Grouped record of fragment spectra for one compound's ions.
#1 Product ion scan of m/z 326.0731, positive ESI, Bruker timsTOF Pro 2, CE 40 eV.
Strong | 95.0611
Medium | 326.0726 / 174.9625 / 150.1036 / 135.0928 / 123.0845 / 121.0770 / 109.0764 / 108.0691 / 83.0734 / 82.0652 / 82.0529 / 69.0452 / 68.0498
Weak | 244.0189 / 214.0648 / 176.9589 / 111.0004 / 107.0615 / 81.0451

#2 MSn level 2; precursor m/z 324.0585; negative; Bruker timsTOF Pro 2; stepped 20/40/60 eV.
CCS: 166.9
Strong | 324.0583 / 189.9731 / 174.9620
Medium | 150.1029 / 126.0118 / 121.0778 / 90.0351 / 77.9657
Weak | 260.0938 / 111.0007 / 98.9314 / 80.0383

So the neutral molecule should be 325.0658 from 326.0731 as [M+H]+, 325.0658 from 324.0585 as [M-H]-.
1. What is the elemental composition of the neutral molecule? C14H16ClN3O2S
2. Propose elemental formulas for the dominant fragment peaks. from the [M-H]- precursor, 189.9731 C6H5ClNO2S-, 174.9620 C6H4ClO2S-, 150.1029 C8H12N3-, 90.0351 C6H4N-, 77.9657 NO2S-
3. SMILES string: n1cc[nH]c1C1CCCN(S(=O)(=O)c2ccccc2Cl)C1
4. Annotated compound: 1-(2-chlorobenzenesulfonyl)-3-(1H-imidazol-2-yl)piperidine
